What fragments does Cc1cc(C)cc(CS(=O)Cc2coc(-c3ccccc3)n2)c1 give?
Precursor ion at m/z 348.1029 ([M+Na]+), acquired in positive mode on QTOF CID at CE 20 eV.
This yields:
181.0510 4 C10H8NNaO+
190.0428 21 C9H11NaOS+
229.0174 100 C10H8NNaO2S+
348.1041 72 C19H19NNaO2S+
